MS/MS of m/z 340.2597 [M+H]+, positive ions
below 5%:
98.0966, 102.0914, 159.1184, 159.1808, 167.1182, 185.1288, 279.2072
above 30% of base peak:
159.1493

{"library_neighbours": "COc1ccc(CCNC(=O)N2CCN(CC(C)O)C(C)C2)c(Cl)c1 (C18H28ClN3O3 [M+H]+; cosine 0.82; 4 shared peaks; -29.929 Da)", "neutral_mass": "339.2522", "formula": "C18H33N3O3", "smiles": "CC1CN(C(=O)NCC2CCOC3(CCC3)C2)CC(C)N1CCO", "instrument": "Orbitrap ID-X", "collision_energy": "NCE 30%"}
